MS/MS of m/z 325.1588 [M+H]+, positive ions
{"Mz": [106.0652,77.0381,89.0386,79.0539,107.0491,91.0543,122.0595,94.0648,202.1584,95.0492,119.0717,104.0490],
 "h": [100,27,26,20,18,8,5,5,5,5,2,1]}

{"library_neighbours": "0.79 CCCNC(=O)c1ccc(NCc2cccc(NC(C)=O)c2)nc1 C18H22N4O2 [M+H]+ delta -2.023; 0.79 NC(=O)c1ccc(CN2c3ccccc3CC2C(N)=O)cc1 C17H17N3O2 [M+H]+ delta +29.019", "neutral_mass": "324.1508", "candidate_formulas": "C11H19F3N6O2 (-2.0 ppm), C16H24N2O3S (+2.3 ppm), C13H23ClF2N4O (-4.1 ppm), C17H17FN6 (+5.1 ppm), C10H25N6O2PS (+5.5 ppm); 39 CHNOPSFCl formulas within 10 ppm", "formula": "C16H24N2O3S", "fragments": "106.0652 C7H8N+, 91.0543 C7H7+, 89.0386 C7H5+, 79.0539 C6H7+, 77.0381 C6H5+", "diagnostic_ions": "91.0543 = benzyl/tropylium; 77.0381 = phenyl", "groups": "amide, sulfonamide, benzene ring", "smiles": "CC(=O)NCc1ccc(S(=O)(=O)NCC2CCCCC2)cc1", "name": "N-({4-[(cyclohexylmethyl)sulfamoyl]phenyl}methyl)acetamide", "instrument": "Bruker timsTOF Pro 2", "collision_energy": "60 eV", "ccs": "180.0"}
